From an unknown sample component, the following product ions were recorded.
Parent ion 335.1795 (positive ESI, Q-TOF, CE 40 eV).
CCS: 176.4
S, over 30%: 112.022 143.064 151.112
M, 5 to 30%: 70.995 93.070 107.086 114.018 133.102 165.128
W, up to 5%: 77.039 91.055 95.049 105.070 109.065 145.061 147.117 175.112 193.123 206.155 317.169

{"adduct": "[M+H]+", "neutral_mass": "334.1715", "precursor_ion": "C18H27N2O2S+", "fragments": "151.112 C10H15O+; 143.064 C6H11N2S+; 112.022 C5H6NS+", "formula": "C18H26N2O2S", "rdbe": "7", "groups": "amide, alcohol, thiazole", "smiles": "Cc1nc(CN(C)C(=O)CC23CC4CC(CC(O)(C4)C2)C3)cs1"}
